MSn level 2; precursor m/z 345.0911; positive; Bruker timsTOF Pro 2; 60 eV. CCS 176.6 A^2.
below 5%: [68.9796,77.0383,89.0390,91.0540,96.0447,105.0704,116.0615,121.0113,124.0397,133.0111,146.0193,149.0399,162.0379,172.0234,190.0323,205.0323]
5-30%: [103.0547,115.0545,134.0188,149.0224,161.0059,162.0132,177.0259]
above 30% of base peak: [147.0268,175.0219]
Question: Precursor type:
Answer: [M+H]+
Question: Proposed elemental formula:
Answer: C17H16N2O4S
Question: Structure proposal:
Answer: N(Cc1c(C(=O)OC)sc2ccccc12)C(=O)Cc1cc(C)on1
Question: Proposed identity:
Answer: methyl 3-{[2-(5-methyl-1,2-oxazol-3-yl)acetamido]methyl}-1-benzothiophene-2-carboxylate
